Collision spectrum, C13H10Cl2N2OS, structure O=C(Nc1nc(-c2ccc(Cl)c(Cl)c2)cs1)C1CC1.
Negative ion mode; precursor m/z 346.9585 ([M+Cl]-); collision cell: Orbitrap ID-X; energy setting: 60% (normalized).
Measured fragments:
m_z = [109.040, 241.947, 242.955];
abundance = [100, 52, 21];
